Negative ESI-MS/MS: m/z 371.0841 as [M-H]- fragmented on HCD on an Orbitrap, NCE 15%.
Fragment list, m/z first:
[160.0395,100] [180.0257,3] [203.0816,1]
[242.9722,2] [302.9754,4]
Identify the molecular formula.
C19H14F2N2O4
Inferred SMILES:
O=C(CNC(=O)c1ccccc1)OCc1cc(-c2ccc(F)cc2F)on1
